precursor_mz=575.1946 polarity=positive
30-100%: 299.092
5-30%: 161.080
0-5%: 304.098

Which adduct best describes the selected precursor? [2M+Na]+. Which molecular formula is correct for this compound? C13H13FN4O2. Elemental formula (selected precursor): C26H26F2N8NaO4+. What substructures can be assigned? amide; phenol; benzene ring; aryl fluoride. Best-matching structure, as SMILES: n12c(nnc1NC(=O)c1c(O)cccc1F)CCCC2. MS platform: Bruker timsTOF Pro 2. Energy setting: 20/40/60 eV combined. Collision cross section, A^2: 237.9.
